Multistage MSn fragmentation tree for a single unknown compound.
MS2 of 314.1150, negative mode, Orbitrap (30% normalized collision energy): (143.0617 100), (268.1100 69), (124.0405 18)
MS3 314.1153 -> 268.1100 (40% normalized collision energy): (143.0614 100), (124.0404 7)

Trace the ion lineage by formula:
C16H16N3O4- -(CH2O2)-> C15H14N3O2-
{"adduct": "[M+HCOO]-", "formula": "C15H15N3O2", "smiles": "O=C(CNC(=O)C1CC1)Nc1cccc2ncccc12"}
